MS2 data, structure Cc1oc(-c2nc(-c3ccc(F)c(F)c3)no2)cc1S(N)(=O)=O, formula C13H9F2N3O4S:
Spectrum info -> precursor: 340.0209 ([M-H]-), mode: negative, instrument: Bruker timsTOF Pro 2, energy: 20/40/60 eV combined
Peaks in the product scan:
| m/z | rel. int. |
|---|---|
| 61.971 | 9 |
| 63.963 | 3 |
| 79.982 | 46 |
| 94.030 | 7 |
| 138.016 | 12 |
| 157.991 | 3 |
| 206.043 | 8 |
| 218.042 | 4 |
| 231.037 | 4 |
| 233.040 | 3 |
| 233.053 | 10 |
| 259.033 | 22 |
| 261.049 | 11 |
| 274.041 | 3 |
| 276.060 | 9 |
| 340.021 | 100 |
CCS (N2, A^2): 178.8
